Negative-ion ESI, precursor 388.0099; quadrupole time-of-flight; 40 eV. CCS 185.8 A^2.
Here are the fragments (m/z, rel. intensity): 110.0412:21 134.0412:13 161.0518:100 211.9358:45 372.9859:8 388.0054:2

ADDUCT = [M-H]-
FORMULA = C17H13BrFN3O2
GROUPS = amide; methoxy; benzene ring; pyrazole; aryl fluoride; aryl bromide
SMILES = COc1ccc(Br)cc1NC(=O)c1ccn(-c2ccc(F)cc2)n1
